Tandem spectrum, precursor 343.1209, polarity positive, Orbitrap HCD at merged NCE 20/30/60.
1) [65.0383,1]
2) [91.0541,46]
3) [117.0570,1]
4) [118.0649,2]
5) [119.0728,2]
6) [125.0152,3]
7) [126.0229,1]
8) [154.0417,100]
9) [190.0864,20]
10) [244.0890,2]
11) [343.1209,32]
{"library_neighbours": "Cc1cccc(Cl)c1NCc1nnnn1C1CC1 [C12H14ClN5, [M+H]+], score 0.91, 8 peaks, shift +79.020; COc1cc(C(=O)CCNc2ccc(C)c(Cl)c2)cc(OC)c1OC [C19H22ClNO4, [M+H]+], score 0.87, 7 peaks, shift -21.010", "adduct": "[M+H]+", "neutral_mass": "342.1135", "formula": "C19H19ClN2O2", "fragments": "190.0864 C11H12NO2+; 154.0417 C8H9ClN+; 91.0541 C7H7+", "diagnostic_ions": "125.0152 = chlorobenzyl; 91.0541 = benzyl/tropylium", "groups": "amide; lactam; benzene ring; aryl chloride", "smiles": "Cc1c(Cl)cccc1N1CC(C(=O)NCc2ccccc2)CC1=O"}
